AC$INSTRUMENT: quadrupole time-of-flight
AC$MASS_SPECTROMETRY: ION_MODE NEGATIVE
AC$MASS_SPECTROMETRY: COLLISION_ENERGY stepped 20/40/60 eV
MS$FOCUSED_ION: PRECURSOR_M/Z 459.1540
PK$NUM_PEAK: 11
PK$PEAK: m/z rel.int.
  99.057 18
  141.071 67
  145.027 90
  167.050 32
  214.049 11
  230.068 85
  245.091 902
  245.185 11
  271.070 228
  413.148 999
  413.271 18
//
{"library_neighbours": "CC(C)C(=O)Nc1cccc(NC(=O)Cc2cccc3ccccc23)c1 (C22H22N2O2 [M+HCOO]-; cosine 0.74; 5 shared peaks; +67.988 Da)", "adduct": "[M+HCOO]-", "formula": "C23H21F3N2O2", "smiles": "CC(NC(=O)CNC(=O)Cc1cccc2ccccc12)c1cccc(C(F)(F)F)c1"}
